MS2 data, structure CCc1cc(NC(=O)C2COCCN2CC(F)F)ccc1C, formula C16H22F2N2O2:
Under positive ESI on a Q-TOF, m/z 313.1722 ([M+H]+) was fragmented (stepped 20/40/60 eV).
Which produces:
strong (>30%): 150.0736
medium (5-30%): 94.0468 120.0624 122.0780
weak (<5%): 92.0312
CCS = 172.6
